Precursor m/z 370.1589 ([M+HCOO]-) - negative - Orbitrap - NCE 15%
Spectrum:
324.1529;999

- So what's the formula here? C16H21F2N3O2
- Exercise: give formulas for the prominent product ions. 324.1529 C16H20F2N3O2-
- Predicted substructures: alcohol, urea, pyridine, piperidine
- Structure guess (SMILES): O=C(Nc1cnc2c(c1)CCCC2)N1CCC(F)(F)C(CO)C1
